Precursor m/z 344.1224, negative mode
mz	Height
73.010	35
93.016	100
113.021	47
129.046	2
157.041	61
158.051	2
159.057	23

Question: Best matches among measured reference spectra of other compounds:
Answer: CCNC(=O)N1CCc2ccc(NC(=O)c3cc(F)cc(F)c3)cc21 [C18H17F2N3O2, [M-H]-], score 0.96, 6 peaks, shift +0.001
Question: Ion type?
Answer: [M-H]-
Question: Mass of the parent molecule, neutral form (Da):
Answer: 345.1289
Question: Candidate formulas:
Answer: C18H17F2N3O2 (+2.3 ppm), C16H22F2NO3P (-2.5 ppm), C14H23ClF3NO3 (-6.3 ppm); 66 CHNOPSFCl formulas within 10 ppm
Question: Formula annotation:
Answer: C18H17F2N3O2
Question: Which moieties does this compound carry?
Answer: amide; urea; benzene ring; aryl fluoride
Question: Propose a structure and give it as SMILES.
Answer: CCNC(=O)N1CCc2ccc(NC(=O)c3cccc(F)c3F)cc21
Question: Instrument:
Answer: Bruker timsTOF Pro 2
Question: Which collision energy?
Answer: 60 eV
Question: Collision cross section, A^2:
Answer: 183.4
